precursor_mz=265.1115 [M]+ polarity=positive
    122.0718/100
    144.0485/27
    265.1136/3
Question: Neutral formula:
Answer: C12H17N4OS+
Question: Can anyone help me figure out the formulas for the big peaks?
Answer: 122.0718 C6H8N3+
Question: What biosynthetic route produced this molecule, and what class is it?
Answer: Alkaloids; Nicotinic acid alkaloids
Question: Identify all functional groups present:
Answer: alcohol, thiazole, pyrimidine
Question: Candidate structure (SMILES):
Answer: Cc1ncc(C[n+]2csc(CCO)c2C)c(N)n1
Question: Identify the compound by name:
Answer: thiamine
Question: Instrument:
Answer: Orbitrap ID-X
Question: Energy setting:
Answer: NCE 15
